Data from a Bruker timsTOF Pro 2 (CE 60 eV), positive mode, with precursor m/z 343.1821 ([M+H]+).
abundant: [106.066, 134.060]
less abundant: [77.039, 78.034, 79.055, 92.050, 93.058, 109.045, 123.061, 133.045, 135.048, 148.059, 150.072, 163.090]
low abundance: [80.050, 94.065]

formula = C20H23FN2O2
smiles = O=C(CCc1cccnc1)N1CCC(O)(Cc2ccccc2F)CC1
